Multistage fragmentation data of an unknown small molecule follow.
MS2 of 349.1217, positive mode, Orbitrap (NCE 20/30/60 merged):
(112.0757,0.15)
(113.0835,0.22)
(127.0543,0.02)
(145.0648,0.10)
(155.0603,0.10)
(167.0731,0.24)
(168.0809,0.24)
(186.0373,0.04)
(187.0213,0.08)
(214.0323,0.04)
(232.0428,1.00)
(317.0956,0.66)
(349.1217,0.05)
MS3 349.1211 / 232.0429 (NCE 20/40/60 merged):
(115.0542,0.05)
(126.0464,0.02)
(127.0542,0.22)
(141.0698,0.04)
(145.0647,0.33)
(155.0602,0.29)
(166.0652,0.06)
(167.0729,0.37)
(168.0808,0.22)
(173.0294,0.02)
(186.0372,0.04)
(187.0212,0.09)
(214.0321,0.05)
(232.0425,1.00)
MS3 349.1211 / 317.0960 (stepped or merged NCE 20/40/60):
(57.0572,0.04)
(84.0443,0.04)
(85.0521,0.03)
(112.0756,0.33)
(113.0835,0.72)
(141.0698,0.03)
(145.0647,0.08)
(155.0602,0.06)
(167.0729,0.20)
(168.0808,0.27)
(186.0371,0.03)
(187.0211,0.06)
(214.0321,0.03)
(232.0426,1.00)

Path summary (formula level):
C17H21N2O4S+, minus C5H11NO2 gives C12H10NO2S+
C17H21N2O4S+, minus CH4O gives C16H17N2O3S+
Q: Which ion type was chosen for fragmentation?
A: [M+H]+
Q: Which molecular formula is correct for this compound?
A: C17H20N2O4S
Q: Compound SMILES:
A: O(C)CCCNC(=O)C(C)N1c2cccc3cccc(c23)S1(=O)=O
